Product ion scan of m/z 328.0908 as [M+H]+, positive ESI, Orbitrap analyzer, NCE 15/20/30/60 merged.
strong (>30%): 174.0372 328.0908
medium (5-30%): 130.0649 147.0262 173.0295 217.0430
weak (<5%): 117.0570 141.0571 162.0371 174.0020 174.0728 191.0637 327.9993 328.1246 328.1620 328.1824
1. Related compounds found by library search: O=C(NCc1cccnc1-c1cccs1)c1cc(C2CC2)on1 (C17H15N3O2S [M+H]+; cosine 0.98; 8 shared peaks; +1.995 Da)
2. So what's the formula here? C17H14FN3OS
3. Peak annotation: 217.0430 C11H9N2OS+, 174.0372 C10H8NS+, 173.0295 C10H7NS+
4. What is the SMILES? O=C(NCc1cccnc1-c1cccs1)Nc1ccccc1F
